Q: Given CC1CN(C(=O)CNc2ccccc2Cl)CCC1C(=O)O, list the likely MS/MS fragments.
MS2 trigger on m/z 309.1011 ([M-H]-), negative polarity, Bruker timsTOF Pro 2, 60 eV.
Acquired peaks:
90.0347;36.4 <C6H4N->,92.0517;2.9 <C6H6N->,111.0001;2.3 <C6H4Cl->,118.0658;3.6 <C8H8N->,126.0112;53.2 <C6H5ClN->,126.9930;2.0,130.0286;4.4 <C8H4NO->,142.0877;100.0 <C7H12NO2->,211.1211;4.7,265.1147;2.6
Ion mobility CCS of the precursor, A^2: 182.0
